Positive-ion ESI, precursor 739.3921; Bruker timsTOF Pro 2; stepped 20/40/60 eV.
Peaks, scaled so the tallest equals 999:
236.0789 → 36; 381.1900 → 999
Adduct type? [2M+Na]+
Neutral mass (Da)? 358.2005
Deduce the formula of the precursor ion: C38H52N8NaO6+
Fragment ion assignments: 381.1900 C19H26N4NaO3+; 236.0789 C12H11N3NaO+
State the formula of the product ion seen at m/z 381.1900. C19H26N4NaO3+
What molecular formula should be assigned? C19H26N4O3
What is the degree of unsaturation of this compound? 9
Annotated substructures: urea; benzene ring; morpholine; pyrazole
Please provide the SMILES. CCOCC1CN(C(=O)NCc2ccccc2-n2ccc(C)n2)CCO1
